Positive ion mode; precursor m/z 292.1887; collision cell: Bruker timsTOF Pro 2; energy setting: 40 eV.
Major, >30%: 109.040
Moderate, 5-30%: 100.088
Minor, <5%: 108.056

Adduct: [M+H]+
Neutral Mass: 291.1808
Formula: C13H21N7O
Fragments: 109.040 C5H5N2O+, 108.056 C5H6N3+
Smiles: Cc1cc(C(=O)NCC(C)c2nnn[nH]2)nn1C(C)(C)C
